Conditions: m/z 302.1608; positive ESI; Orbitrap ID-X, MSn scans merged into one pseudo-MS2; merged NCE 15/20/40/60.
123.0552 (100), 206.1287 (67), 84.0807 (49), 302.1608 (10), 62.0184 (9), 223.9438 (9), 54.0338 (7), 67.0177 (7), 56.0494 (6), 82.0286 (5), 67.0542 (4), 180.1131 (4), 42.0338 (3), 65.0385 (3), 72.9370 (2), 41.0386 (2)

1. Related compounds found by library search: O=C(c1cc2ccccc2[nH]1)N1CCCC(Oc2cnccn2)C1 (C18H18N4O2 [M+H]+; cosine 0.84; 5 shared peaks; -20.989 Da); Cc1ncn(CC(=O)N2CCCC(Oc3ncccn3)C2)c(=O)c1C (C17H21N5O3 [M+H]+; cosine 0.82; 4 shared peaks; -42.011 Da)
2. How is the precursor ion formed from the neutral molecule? [M+H]+
3. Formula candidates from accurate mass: C11H24FNO7 (-0.5 ppm), C15H19N5O2 (-1.2 ppm), C10H19F4N5O (+3.2 ppm), C10H22F3N5S (-4.2 ppm); 12 CHNOPSFCl formulas within 5 ppm
4. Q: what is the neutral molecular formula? C15H19N5O2
5. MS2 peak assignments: 206.1287 C11H16N3O+, 123.0552 C6H7N2O+, 84.0807 C5H10N+
6. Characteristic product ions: 84.0807 = tetrahydropyridinium (piperidine type)
7. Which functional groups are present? amide; piperidine; pyrazole
8. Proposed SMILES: Cc1n[nH]c(C)c1C(=O)N1CCCC(Oc2cnccn2)C1
